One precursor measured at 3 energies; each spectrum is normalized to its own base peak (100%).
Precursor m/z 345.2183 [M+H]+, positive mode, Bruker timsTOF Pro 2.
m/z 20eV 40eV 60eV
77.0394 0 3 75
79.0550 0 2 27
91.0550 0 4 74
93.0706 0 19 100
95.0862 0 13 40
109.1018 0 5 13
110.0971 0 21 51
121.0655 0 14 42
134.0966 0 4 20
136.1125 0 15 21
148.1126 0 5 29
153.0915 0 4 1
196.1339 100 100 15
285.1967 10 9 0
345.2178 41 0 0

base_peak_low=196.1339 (C11H18NO2+); base_peak_high=93.0706 (C7H9+)
What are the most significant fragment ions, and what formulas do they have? 285.1967 C18H25N2O+, 196.1339 C11H18NO2+, 148.1126 C10H14N+, 136.1125 C9H14N+, 134.0966 C9H12N+, 121.0655 C8H9O+, 110.0971 C7H12N+, 109.1018 C8H13+. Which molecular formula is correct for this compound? C20H28N2O3. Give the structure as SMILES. COC(=O)C1N(C(C)C(=O)Nc2c(C)cccc2C)CC12CCCC2.
